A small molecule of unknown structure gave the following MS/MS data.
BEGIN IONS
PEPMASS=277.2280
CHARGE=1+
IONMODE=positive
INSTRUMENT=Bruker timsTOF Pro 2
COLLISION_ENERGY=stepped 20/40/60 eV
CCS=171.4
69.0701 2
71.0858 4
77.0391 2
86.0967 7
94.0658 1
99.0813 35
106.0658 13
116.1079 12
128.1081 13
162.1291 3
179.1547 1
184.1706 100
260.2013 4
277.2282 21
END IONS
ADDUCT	[M+H]+
NEUTRAL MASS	276.2202
FORMULA	C17H28N2O
SMILES	CC(C)C(CNC(=O)CC(C)(C)C)Nc1ccccc1
